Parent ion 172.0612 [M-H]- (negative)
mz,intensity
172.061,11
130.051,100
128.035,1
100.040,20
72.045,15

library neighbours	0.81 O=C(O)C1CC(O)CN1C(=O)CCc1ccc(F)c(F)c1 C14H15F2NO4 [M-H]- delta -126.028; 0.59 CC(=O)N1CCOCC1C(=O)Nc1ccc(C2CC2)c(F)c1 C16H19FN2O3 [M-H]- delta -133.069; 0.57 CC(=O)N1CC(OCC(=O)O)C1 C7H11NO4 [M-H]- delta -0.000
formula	C7H11NO4
fragments	130.051 C5H8NO3-, 100.040 C4H6NO2-, 72.045 C3H6NO-
neutral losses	C2H2O (ketene) to 130.051
rdbe	3
class	Organic acids and derivatives > Carboxylic acids and derivatives > Amino acids, peptides, and analogues
smiles	C1(O)CC(C(=O)O)N(C(C)=O)C1
instrument	Orbitrap ID-X
collision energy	NCE 20
